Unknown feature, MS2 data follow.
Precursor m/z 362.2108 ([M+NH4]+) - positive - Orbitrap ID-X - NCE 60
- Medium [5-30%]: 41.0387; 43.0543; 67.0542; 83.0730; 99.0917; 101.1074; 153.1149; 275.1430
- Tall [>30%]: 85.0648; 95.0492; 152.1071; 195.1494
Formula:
C16H28N2O4S
Structure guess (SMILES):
CC(C)C(=O)N1CCCN(C(=O)C2(S(C)(=O)=O)CCCC2)CC1
